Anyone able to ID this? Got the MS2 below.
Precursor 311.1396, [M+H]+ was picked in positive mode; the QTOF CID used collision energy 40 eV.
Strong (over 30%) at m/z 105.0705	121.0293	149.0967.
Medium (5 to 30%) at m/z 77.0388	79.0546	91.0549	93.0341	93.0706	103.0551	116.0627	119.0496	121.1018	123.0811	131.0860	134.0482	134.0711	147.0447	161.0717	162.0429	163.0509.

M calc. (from [M+H]+): 311.1396 - 1.0073 = 310.1323 Da
For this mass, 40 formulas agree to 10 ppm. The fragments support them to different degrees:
C15H19FN2O4 -1.8 ppm, 97%
C18H18N2O3 +1.9 ppm, 97%
C13H19ClN6O +4.6 ppm, 97%
C12H19N6O2P +5.2 ppm, 97%
C11H15FN8O2 +6.8 ppm, 97%
Parsimony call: C18H18N2O3 (+1.9 ppm, RDBE 11) beats C15H19FN2O4, which covers the fragments equally but needs more heteroatom kinds.
Proposed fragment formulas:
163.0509 C8H7N2O2+, loss of C10H12O
162.0429 C8H6N2O2+, loss of C10H13O
149.0967 C10H13O+, loss of C8H6N2O2
147.0447 C9H7O2+, loss of C9H12N2O
121.1018 C9H13+, loss of C9H6N2O3
105.0705 C8H9+, loss of C10H10N2O3
91.0549 C7H7+, loss of C11H12N2O3
Proposed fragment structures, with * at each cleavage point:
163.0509 *Oc1ccc(-c2nnco2)cc1
162.0429 *Oc1ccc(-c2nnco2)cc1
149.0967 *CCOc1cc(C)cc(C)c1
105.0705 *c1cc(C)cc(C)c1
The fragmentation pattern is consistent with c1(-c2nnco2)ccc(OCCOc2cc(C)cc(C)c2)cc1, formula C18H18N2O3.
